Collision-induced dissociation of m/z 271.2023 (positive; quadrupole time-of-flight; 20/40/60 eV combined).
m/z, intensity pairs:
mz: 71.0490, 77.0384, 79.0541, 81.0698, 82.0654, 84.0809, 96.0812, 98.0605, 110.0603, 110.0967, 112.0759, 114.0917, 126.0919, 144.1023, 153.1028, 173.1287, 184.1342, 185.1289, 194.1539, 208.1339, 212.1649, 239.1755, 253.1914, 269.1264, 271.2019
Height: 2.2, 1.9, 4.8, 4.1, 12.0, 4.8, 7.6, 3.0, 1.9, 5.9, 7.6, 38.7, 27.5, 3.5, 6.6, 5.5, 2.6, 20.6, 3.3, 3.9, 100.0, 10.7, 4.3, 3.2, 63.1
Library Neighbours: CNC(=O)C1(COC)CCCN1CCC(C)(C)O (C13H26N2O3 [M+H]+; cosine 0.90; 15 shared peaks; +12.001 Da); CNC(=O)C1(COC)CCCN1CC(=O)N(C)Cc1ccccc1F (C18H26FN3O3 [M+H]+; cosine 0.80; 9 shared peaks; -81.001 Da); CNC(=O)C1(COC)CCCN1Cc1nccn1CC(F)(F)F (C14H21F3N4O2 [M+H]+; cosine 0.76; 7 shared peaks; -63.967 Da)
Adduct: [M+H]+
Formula: C14H26N2O3
Precursor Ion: C14H27N2O3+
Groups: amide; alcohol; methoxy; tertiary amine; pyrrolidine
Name: 1-[2-(1-hydroxycyclobutyl)ethyl]-2-(methoxymethyl)-N-methylpyrrolidine-2-carboxamide
Smiles: CNC(=O)C1(COC)CCCN1CCC1(O)CCC1
